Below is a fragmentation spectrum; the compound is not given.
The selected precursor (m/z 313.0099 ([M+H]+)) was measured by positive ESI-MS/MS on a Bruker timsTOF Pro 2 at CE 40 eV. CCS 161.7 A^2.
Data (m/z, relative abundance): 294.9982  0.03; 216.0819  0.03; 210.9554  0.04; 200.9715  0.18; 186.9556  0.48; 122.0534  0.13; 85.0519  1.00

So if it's [M+H]+, the molecule itself is 313.0099 - 1.0073 = 312.0026 Da.
The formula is C11H10BrFN4O (+1.4 ppm, RDBE 8).
MS2 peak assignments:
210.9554 C9H5BrF+, loss of C2H6N4O
200.9715 C8H7BrF+, loss of C3H4N4O
186.9556 C7H5BrF+, loss of C4H6N4O
122.0534 C8H7F+, loss of C3H4BrN4O
85.0519 C2H5N4+, loss of C9H6BrFO
Possible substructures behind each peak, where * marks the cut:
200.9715 *CCc1ccc(Br)cc1F
186.9556 *Cc1ccc(Br)cc1F
122.0534 *CCc1ccc(*)cc1F
85.0519 *Nc1nnc[nH]1
ID: O=C(CCc1ccc(Br)cc1F)Nc1nnc[nH]1  FORMULA: C11H10BrFN4O
